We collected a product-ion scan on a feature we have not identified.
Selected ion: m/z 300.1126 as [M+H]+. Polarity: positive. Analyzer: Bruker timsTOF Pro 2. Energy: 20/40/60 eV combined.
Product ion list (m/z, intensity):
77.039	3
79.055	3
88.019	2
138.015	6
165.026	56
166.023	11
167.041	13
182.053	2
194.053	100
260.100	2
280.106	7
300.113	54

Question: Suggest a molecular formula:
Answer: C14H13F4N3
Question: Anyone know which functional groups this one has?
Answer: aniline nitrogen, benzene ring, aryl fluoride
Question: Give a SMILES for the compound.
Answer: Fc1cc2ncc(NCC3CCCC3(F)F)nc2cc1F
